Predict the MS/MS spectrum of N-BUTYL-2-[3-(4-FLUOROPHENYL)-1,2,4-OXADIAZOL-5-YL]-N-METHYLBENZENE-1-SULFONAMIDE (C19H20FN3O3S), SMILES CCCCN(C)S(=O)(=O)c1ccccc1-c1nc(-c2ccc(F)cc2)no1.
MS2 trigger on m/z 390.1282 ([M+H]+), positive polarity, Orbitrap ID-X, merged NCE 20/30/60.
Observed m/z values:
large (>30%): 198.022,303.024 [C14H8FN2O3S+],135.035 [C7H4FN2+]
medium (5-30%): 134.060,390.128 [C19H21FN3O3S+],121.028,57.070 [C4H9+]
small (<5%): 83.029
